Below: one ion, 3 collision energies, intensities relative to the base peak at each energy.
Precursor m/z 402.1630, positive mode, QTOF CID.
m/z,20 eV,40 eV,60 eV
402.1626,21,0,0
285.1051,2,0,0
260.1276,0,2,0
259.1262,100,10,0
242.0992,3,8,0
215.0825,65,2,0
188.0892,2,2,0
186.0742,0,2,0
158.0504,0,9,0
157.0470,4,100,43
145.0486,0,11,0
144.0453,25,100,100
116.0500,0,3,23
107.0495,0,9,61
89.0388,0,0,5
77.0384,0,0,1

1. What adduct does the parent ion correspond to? [M+H]+
2. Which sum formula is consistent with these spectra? C21H21F2N3O3
3. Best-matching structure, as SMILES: CN(Cc1ccc(OC(F)F)cc1)C(=O)CCNC(=O)c1c[nH]c2ccccc12
